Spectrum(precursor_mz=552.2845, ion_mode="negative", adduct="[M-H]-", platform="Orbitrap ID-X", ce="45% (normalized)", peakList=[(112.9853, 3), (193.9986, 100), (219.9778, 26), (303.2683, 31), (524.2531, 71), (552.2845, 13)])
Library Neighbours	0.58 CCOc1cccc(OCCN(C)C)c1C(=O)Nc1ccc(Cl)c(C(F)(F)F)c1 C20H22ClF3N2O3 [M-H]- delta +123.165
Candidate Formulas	C28H40N7O3P (-2.3 ppm), C31H43ClF3NO2 (-3.0 ppm), C32H44ClN3OS (+4.4 ppm); 124 CHNOPSFCl formulas within 5 ppm
Formula	C31H43ClF3NO2
Precursor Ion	C31H42ClF3NO2-
Fragments	524.2531 C29H38ClF3NO2-; 303.2683 C21H35O-; 219.9778 C8H2ClF3NO-; 193.9986 C7H4ClF3N-
Smiles	CCCCCCCCCCCCCCCc1cccc(OCC)c1C(=O)Nc1ccc(Cl)c(C(F)(F)F)c1
Name	CTPB
